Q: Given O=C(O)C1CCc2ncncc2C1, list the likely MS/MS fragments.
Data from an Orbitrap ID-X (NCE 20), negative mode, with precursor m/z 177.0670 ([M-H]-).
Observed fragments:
117.0456:12 131.0612:5 133.0768:97 177.0667:100
